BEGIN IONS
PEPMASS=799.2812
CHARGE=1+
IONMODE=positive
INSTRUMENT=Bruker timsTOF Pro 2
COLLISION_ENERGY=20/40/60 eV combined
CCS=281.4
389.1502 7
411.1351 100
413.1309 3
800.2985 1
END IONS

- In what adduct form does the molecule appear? [2M+Na]+
- Write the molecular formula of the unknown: C20H24N2O4S
- Identify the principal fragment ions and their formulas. 411.1351 C20H24N2NaO4S+
